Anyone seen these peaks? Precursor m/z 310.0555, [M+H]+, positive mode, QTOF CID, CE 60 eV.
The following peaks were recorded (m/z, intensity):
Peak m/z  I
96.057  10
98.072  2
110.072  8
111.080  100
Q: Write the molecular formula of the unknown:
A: C13H16BrN3O
Q: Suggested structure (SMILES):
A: c1(OCc2nnc(C)n2C)cc(C)c(Br)c(C)c1
